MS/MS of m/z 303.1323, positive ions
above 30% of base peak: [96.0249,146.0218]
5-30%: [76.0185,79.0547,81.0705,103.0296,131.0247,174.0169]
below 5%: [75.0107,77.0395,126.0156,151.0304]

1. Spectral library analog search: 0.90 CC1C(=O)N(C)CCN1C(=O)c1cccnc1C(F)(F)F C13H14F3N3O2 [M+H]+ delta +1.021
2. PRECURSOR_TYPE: [M+H]+
3. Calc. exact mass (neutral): 302.1242
4. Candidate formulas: C15H21F2O2P (+1.0 ppm), C14H17F3N2O2 (+2.7 ppm), C12H22F3O3P (-2.8 ppm), C13H22ClF3O2 (-3.4 ppm), C16H24ClFS (-7.0 ppm); 37 CHNOPSFCl formulas within 10 ppm
5. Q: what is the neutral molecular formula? C14H17F3N2O2
6. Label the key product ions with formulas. 174.0169 C7H3F3NO+, 146.0218 C6H3F3N+, 103.0296 C6H3N2+, 81.0705 C6H9+, 79.0547 C6H7+, 76.0185 C5H2N+
7. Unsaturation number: 6
8. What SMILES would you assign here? COC1CCCC(NC(=O)c2cccnc2C(F)(F)F)C1
9. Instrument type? Bruker timsTOF Pro 2
10. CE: 60 eV
